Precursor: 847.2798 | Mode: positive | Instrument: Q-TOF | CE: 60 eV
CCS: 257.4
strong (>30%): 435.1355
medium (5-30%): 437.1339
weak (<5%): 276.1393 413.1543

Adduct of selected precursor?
[2M+Na]+
Based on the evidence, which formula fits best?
C14H28N4O6S2
In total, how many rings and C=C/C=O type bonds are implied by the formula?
3
Proposed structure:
CCS(=O)(=O)NCC(=O)N1CCCC1CN(C)C(=O)CN(C)S(C)(=O)=O
